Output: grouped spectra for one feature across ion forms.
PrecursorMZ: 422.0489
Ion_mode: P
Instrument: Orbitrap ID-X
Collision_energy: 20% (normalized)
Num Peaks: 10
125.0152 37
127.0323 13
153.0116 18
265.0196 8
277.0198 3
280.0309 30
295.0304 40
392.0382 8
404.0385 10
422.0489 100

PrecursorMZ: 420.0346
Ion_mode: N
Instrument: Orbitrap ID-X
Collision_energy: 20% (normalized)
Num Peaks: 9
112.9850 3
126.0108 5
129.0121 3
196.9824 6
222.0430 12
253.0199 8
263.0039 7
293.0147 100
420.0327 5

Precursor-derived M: 421.0416 from 422.0489 as [M+H]+; 421.0419 from 420.0346 as [M-H]-.
1. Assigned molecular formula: C19H17Cl2N3O2S
2. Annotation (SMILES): O=C(CSc1ncc(CO)n1Cc1ccc(Cl)cc1)Nc1cccc(Cl)c1
